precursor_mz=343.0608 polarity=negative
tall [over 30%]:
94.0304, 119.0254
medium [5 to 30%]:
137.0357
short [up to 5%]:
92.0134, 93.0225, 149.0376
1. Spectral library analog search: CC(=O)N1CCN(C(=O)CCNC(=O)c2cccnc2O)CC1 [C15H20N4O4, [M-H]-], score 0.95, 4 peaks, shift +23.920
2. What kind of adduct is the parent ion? [M-H]-
3. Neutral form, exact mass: 344.0676
4. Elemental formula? C16H13ClN4O3
5. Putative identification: N-{2-[3-(3-chlorophenyl)-1,2,4-oxadiazol-5-yl]ethyl}-6-hydroxypyridine-3-carboxamide
6. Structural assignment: O=C(NCCc1nc(-c2cccc(Cl)c2)no1)c1ccc(O)nc1
7. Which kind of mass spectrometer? Bruker timsTOF Pro 2
8. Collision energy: 60 eV
9. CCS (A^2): 185.8
